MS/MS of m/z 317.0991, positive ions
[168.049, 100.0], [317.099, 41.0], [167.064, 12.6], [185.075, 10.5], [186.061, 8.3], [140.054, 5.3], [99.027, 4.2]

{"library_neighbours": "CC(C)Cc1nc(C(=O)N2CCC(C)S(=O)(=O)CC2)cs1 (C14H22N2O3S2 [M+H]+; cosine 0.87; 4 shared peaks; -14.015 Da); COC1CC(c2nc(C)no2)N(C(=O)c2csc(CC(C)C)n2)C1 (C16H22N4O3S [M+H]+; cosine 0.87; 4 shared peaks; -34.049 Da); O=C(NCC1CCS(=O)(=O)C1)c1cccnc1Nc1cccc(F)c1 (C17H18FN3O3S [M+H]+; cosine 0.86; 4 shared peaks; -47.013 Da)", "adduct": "[M+H]+", "formula": "C13H20N2O3S2", "precursor_ion": "C13H21N2O3S2+", "smiles": "CC(C)Cc1nc(C(=O)NC2(C)CCS(=O)(=O)C2)cs1", "instrument": "Bruker timsTOF Pro 2", "collision_energy": "stepped 20/40/60 eV", "ccs": "172.7"}
